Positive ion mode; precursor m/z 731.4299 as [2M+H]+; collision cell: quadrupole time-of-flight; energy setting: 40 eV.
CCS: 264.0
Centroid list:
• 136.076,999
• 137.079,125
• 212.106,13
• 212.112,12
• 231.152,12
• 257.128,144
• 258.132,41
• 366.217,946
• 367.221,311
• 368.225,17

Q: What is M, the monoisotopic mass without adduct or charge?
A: 365.2103
Q: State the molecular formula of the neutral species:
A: C22H27N3O2
Q: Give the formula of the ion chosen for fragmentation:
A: C44H55N6O4+
Q: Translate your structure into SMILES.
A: COc1ccc2[nH]cc(C3CCN(C(=O)c4cccn4C(C)C)CC3)c2c1
